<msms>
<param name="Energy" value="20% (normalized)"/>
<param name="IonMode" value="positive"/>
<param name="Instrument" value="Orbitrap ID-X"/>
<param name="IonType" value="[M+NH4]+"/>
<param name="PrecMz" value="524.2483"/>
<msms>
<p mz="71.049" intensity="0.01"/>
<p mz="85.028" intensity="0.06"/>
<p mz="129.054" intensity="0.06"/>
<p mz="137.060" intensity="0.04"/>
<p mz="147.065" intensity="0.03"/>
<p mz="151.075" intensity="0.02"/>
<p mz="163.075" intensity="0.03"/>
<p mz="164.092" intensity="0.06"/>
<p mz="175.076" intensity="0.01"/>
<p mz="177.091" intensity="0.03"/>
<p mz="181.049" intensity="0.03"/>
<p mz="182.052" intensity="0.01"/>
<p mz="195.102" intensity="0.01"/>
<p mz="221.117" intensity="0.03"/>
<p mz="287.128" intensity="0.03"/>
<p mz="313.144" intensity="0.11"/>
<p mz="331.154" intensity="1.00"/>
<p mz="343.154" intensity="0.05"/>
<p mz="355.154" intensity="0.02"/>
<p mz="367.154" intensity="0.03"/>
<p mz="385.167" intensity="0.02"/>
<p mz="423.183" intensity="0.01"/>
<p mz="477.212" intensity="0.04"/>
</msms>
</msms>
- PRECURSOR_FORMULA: C26H38NO10+
- Neutral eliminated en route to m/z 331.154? C7H15NO5
- What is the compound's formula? C26H34O10
- Compute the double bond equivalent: 10
- Identify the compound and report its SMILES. COc1cc(C2Oc3c(OC)cc(CCCO)cc3C2CO)ccc1OC1OC(C)C(O)C(O)C1O
- What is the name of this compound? Icariside E4
